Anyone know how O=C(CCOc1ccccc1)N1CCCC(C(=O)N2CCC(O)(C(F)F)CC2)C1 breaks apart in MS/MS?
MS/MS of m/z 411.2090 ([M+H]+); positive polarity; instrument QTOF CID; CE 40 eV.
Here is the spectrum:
strong (>30%): 84.081 112.076 152.089 263.157
medium (5-30%): 138.092 166.087 232.134 317.168
